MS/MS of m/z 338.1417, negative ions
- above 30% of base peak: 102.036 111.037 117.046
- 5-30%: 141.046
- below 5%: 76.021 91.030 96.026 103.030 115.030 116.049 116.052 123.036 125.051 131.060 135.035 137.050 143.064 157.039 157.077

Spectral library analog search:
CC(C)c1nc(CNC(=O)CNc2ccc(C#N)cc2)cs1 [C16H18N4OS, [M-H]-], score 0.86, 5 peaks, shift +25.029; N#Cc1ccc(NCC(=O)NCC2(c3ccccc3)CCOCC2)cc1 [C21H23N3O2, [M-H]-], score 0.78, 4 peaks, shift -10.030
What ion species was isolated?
[M-H]-
Composition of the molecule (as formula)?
C18H18FN5O
Q: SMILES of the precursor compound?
N#Cc1ccc(NCC(=O)N2CCN(c3ccc(F)cn3)CC2)cc1
MS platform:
Bruker timsTOF Pro 2
Collision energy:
60 eV
CCS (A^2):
183.8
